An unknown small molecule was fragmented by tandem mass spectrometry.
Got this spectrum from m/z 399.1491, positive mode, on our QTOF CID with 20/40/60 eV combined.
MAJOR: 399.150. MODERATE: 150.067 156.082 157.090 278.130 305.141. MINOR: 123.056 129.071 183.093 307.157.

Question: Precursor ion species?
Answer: [M+H]+
Question: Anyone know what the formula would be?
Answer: C20H22N4O3S
Question: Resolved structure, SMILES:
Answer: CCS(=O)(=O)N1CCc2c(ncn(Cc3cc(C)nc4ccccc34)c2=O)C1
Question: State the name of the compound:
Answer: 7-(ethanesulfonyl)-3-[(2-methylquinolin-4-yl)methyl]-3H,4H,5H,6H,7H,8H-pyrido[3,4-d]pyrimidin-4-one
